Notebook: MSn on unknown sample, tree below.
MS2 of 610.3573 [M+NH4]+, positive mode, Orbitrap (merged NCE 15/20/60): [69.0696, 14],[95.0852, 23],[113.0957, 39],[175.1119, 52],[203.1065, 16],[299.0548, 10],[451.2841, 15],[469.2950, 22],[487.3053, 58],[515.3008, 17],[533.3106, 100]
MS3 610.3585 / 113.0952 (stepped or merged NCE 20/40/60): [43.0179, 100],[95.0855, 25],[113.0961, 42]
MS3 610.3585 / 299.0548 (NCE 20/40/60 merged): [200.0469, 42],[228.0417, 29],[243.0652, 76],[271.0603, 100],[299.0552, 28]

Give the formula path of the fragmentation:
C32H52NO10+, minus C25H39NO9 gives C7H13O+
Formula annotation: C32H48O10. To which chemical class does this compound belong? Prenol lipids / Triterpenoids. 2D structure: CC(=O)OC(C)(C)CCC(=O)C(C)(O)C1C(O)CC2(C)C3CC=C(C(C)(C)C(=O)O)C(CC(=O)O)C3(C)C(=O)CC12C. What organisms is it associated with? Trichosanthes cucumeroides.
